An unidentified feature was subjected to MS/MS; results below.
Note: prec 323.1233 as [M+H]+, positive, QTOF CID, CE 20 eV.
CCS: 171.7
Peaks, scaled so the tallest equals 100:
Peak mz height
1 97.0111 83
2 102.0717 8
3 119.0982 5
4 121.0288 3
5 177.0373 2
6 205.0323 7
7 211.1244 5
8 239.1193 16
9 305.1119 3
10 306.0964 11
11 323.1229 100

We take [M+H]+, so the intact neutral weighs 323.1233 - 1.0073 = 322.1160 Da.
The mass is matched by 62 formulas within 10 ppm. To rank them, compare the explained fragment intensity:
C16H19FN2O2S +2.8 ppm, 100%
C11H20ClFN6S +5.4 ppm, 91%
C13H20F2N2O3S -0.8 ppm, 84%
m/z 305.1119 fits C16H18FN2OS+ from C16H19FN2O2S but has no sub-formula in C11H20ClFN6S.
Final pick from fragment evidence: C16H19FN2O2S, at +2.8 ppm, RDBE 8.
Assigned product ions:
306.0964 C16H17FNO2S+, loss of ammonia (H3N)
239.1193 C12H16FN2O2+, loss of C4H4S
211.1244 C11H16FN2O+, loss of C5H4OS
121.0288 C7H5O2+, loss of C9H15FN2S
119.0982 C5H12FN2+, loss of C11H8O2S
102.0717 C5H9FN+, loss of C11H11NO2S
97.0111 C5H5S+, loss of C11H15FN2O2
Matched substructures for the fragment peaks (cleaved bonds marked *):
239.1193 *CN1CC(F)CC1CNC(=O)Cc1ccoc1
119.0982 *NCC1CC(F)CN1*
97.0111 *Cc1cccs1
Here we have N-{[(2S,4S)-4-fluoro-1-[(thiophen-2-yl)methyl]pyrrolidin-2-yl]methyl}-2-(furan-3-yl)acetamide, C16H19FN2O2S, whose SMILES is O=C(Cc1ccoc1)NCC1CC(F)CN1Cc1cccs1.
